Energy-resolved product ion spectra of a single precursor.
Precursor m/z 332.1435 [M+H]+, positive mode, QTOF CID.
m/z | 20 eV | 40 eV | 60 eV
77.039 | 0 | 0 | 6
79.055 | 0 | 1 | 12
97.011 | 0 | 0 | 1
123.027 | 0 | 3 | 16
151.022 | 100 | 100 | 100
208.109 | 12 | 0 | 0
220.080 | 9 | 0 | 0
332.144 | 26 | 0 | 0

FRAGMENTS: 208.109 C10H14N3O2+, 151.022 C8H7OS+, 123.027 C7H7S+
FORMULA: C17H21N3O2S
SMILES: CC(C)c1nc(C2CCCN2C(=O)c2cc3c(s2)CCC3)no1
